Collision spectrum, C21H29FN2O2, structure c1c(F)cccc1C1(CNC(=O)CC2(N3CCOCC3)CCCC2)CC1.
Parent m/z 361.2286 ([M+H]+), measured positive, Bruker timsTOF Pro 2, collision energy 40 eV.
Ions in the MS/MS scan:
m/z:
81.0700,83.0855,88.0757,109.0453,126.0917,149.0762,154.1231,166.1028
rel_int:
3,2,12,4,3,12,100,17
